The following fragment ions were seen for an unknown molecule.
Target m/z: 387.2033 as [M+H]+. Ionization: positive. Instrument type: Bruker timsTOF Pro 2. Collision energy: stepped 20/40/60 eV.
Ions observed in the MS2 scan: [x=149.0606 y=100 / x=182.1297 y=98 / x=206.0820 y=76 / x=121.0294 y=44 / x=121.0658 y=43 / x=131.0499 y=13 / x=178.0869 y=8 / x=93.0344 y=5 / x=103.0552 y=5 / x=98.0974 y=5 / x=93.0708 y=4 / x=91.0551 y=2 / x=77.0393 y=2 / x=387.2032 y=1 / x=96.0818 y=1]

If [M+H]+ is correct, the neutral compound is 387.2033 - 1.0073 = 386.1960 Da.
Formula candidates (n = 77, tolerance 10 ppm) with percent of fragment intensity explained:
C13H26N10O2S -0.2 ppm, 100%
C17H27FN4O5 -1.4 ppm, 100%
C20H26N4O4 +1.6 ppm, 100%
C10H24F2N10O4 +2.6 ppm, 100%
Candidate C20H26N4O4 preferred (+1.6 ppm, RDBE 10); candidates such as C13H26N10O2S achieve the same coverage only with more heteroatom kinds.
Assigned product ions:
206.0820 C11H12NO3+, loss of C9H15N3O
182.1297 C9H16N3O+, loss of C11H11NO3
178.0869 C10H12NO2+, loss of C10H15N3O2
149.0606 C9H9O2+, loss of C11H18N4O2
131.0499 C9H7O+, loss of C11H20N4O3
121.0658 C8H9O+, loss of C12H18N4O3
121.0294 C7H5O2+, loss of C13H22N4O2
103.0552 C8H7+, loss of C12H20N4O4
93.0344 C6H5O+, loss of C14H22N4O3
Fragments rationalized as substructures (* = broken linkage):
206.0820 *C(=O)CNC(=O)c1ccccc1OCC
182.1297 *N1CCC(C)(c2nc(C)no2)CC1
178.0869 *CNC(=O)c1ccccc1OCC
149.0606 *C(=O)c1ccccc1OCC
This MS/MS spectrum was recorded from CCOc1ccccc1C(=O)NCC(=O)N1CCC(C)(c2nc(C)no2)CC1, which has the formula C20H26N4O4.
